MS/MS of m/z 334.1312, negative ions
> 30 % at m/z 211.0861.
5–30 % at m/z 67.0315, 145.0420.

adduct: [M-H]-
formula: C18H17N5O2
smiles: CN(C(=O)c1ccncc1)c1ccc(CNC(=O)c2cc[nH]n2)cc1
instrument: Bruker timsTOF Pro 2
collision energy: 40 eV
ccs: 188.4
